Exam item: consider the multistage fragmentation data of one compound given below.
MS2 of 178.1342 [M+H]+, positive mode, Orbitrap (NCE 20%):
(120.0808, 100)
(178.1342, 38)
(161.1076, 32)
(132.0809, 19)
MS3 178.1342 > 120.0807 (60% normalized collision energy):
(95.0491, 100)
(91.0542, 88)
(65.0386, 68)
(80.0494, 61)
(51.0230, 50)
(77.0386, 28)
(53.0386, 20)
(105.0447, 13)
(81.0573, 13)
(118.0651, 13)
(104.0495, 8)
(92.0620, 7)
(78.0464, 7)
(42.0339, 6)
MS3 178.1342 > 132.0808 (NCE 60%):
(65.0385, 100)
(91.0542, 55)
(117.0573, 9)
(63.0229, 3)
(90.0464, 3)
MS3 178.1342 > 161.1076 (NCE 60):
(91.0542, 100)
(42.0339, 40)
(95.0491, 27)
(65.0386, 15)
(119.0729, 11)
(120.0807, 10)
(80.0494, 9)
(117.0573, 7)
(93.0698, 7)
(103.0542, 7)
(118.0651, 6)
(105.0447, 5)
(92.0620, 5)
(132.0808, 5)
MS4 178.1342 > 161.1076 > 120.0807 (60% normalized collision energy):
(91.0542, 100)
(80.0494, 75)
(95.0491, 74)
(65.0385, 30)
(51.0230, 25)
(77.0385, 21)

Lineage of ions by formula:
C10H16N3+ -(C2H6N2)-> C8H10N+
C10H16N3+ -(CH6N2)-> C9H10N+
C10H16N3+ -(H3N)-> C10H13N2+ -(C2H3N)-> C8H10N+
Formula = C10H15N3
Class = Benzenoids > Benzene and substituted derivatives > Phenylmethylamines
Smiles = CC(N)=NCc1cccc(CN)c1
